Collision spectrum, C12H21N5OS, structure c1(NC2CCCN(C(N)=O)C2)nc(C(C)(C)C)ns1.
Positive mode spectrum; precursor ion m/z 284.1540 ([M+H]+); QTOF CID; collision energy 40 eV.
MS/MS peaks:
- > 30 %: 114.0377	141.0485 [C6H9N2S+]	224.1221 [C11H18N3S+]	267.1278 [C12H19N4OS+]
- 5–30 %: 109.0762 [C6H9N2+]	157.0433	170.0750 [C7H12N3S+]	184.0541
Ion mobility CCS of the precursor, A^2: 162.5
